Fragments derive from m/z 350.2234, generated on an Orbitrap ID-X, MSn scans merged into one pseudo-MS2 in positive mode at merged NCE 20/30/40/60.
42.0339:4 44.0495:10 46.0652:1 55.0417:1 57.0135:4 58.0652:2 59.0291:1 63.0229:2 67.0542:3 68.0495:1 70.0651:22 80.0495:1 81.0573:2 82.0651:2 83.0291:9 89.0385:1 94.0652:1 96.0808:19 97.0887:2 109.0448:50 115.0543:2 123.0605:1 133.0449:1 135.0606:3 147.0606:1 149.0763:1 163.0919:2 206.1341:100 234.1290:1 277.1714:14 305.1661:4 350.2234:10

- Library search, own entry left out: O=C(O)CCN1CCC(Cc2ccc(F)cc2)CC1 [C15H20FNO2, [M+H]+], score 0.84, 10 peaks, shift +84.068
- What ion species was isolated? [M+H]+
- Formula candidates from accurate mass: C19H28FN3O2 (-1.2 ppm), C22H27N3O (+2.0 ppm), C14H31N5O3S (+3.9 ppm), C16H29F2N3O3 (-4.5 ppm); 11 CHNOPSFCl formulas within 5 ppm
- Identify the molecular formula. C19H28FN3O2
- Exercise: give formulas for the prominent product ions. 206.1341 C13H17FN+; 109.0448 C7H6F+; 70.0651 C4H8N+
- Structural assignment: CC(NC(=O)CN1CCC(Cc2cccc(F)c2)CC1)C(=O)N(C)C
